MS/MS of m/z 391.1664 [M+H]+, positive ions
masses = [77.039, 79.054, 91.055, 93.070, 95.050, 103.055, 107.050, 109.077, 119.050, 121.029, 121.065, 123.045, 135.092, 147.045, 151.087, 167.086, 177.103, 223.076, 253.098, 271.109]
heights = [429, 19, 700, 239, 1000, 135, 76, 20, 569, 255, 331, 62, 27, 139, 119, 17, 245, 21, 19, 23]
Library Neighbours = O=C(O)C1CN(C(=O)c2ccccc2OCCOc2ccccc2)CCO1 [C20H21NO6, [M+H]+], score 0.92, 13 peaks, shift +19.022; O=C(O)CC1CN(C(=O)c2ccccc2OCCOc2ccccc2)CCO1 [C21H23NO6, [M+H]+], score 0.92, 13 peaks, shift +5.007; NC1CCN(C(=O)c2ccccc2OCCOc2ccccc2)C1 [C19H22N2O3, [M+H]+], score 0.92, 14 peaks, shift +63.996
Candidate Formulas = C26H21F3 (-1.1 ppm), C16H27F4O4P (+2.1 ppm), C23H22N2O4 (+3.0 ppm); 122 CHNOPSFCl formulas within 10 ppm
Formula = C23H22N2O4
Fragments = 147.045 C9H7O2+; 121.065 C8H9O+; 121.029 C7H5O2+; 119.050 C8H7O+; 95.050 C6H7O+; 93.070 C7H9+; 91.055 C7H7+; 77.039 C6H5+
Diagnostic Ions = 77.039 = phenyl
Smiles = CC(=O)Nc1ccc(NC(=O)c2ccccc2OCCOc2ccccc2)cc1
Instrument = Bruker timsTOF Pro 2
Collision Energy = 40 eV
Ccs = 193.2
